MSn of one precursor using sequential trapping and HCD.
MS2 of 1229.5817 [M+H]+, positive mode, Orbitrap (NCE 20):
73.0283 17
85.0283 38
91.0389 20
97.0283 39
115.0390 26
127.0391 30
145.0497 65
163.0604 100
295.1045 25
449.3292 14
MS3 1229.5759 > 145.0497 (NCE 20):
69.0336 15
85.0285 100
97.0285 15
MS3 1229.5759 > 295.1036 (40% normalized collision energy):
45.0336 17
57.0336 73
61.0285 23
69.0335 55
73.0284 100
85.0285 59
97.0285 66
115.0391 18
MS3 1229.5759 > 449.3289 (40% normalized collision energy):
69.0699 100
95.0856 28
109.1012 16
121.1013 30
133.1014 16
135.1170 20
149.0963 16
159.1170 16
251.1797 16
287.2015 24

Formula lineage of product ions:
C56H93O29+ -(C50H84O25)-> C6H9O4+
C56H93O29+ -(C45H74O20)-> C11H19O9+
C56H93O29+ -(C29H48O24)-> C27H45O5+
Formula: C56H92O29
Class: Steroidal glycosides
Np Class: Terpenoids; Steroids; Spirostane steroids
Smiles: CC1CCC2(OC1)OC1C(O)C3C4CCC5CC(OC6OC(CO)C(OC7OC(CO)C(O)C(OC8OCC(O)C(O)C8O)C7OC7OC(CO)C(O)C(OC8OC(CO)C(O)C(O)C8O)C7O)C(O)C6O)C(O)CC5(C)C4CCC3(C)C1C2C
Name: Digitonin
